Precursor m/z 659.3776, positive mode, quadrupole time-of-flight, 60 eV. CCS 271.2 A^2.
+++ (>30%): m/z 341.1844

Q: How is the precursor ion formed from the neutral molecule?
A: [2M+Na]+
Q: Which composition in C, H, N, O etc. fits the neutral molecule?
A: C18H26N2O3
Q: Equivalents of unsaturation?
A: 7
